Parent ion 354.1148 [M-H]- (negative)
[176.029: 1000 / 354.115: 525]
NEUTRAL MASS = 355.1215
FORMULA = C16H17N7OS
FRAGMENTS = 176.029 C8H6N3S-
SMILES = Cn1c(CNC(=O)Nc2nc(-c3cccnc3)cs2)nnc1C1CC1
INSTRUMENT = Bruker timsTOF Pro 2
COLLISION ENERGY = 20 eV
CCS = 191.8
